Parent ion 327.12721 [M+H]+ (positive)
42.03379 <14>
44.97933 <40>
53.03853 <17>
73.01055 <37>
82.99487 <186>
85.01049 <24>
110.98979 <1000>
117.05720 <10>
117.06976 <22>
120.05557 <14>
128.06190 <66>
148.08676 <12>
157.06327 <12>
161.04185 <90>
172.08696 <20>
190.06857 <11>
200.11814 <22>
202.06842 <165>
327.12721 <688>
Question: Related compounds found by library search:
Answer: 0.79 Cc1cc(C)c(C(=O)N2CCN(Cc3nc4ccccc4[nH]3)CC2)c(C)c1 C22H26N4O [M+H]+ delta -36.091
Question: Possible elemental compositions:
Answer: C17H18N4OS (-0.6 ppm), C9H20ClFN8S (-1.5 ppm), C14H16F2N4O3 (+2.7 ppm); 27 CHNOPSFCl formulas within 5 ppm
Question: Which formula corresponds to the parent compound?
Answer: C17H18N4OS
Question: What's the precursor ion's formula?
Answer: C17H19N4OS+
Question: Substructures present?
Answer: amide, pyridine, pyrrolidine, thiophene, imidazole
Question: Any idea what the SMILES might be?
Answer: CCn1c(C2CCN(C(=O)c3ccsc3)C2)nc2cccnc21
Question: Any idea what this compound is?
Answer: 3-{3-ETHYL-3H-IMIDAZO[4,5-B]PYRIDIN-2-YL}-1-(THIOPHENE-3-CARBONYL)PYRROLIDINE
Question: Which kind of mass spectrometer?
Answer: Orbitrap ID-X, MSn scans merged into one pseudo-MS2
Question: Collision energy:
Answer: merged NCE 20/30/40/45/60
